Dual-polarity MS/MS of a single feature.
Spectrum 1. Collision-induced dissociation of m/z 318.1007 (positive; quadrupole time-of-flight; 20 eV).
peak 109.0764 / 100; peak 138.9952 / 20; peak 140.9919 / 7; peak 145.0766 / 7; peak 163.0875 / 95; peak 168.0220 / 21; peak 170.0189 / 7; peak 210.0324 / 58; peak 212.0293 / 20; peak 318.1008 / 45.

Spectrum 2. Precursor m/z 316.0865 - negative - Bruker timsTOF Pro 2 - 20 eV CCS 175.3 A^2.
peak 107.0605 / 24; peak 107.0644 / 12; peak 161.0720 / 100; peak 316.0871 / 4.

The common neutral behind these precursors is 317.0934 from 318.1007 as [M+H]+, 317.0938 from 316.0865 as [M-H]-.
Formula: C16H16ClN3O2
Fragments: from the [M+H]+ precursor, 210.0324 C10H9ClNO2+; 168.0220 C8H7ClNO+; 163.0875 C9H11N2O+; 138.9952 C7H4ClO+; 109.0764 C6H9N2+
Name: 3-[(2-chlorophenyl)formamido]-N-(5-methylpyridin-2-yl)propanamide
Smiles: Cc1ccc(NC(=O)CCNC(=O)c2ccccc2Cl)nc1
